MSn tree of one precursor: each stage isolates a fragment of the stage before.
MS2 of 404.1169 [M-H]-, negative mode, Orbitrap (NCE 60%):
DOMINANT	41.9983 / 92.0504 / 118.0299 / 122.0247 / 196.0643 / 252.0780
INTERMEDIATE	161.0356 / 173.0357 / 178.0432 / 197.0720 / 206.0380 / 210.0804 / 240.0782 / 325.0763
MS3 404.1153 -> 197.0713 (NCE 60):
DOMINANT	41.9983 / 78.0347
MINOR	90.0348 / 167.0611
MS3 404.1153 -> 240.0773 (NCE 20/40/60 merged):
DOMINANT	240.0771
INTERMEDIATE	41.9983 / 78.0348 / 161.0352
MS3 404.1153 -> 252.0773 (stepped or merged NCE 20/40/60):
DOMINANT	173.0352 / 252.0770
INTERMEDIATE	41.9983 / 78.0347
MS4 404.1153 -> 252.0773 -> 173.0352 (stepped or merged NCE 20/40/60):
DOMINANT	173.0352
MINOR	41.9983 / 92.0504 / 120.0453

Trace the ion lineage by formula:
C23H19ClN3O2- -(C11H10ClNO)-> C12H9N2O-
C23H19ClN3O2- -(C10H9Cl)-> C13H10N3O2-
C23H19ClN3O2- -(C9H9Cl)-> C14H10N3O2- -(C5H5N)-> C9H5N2O2-
Q: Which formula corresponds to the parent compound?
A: C23H20ClN3O2
Q: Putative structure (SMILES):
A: O=C(NCC1(c2ccc(Cl)cc2)CC1)c1ccc(NC(=O)c2ccncc2)cc1
